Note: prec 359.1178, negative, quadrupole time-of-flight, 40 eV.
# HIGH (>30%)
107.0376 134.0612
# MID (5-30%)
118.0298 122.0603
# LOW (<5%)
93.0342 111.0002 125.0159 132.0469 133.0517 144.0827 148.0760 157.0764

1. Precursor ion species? [M-H]-
2. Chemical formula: C19H21ClN2O3
3. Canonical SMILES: COc1ccccc1N1CCN(Cc2c(Cl)cccc2C(=O)O)CC1
